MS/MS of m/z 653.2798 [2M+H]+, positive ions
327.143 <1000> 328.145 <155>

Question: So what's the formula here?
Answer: C15H17F3N4O
Question: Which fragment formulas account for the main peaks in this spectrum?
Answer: 327.143 C15H18F3N4O+
Question: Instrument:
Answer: Bruker timsTOF Pro 2
Question: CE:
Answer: 20 eV
Question: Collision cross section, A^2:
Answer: 231.8
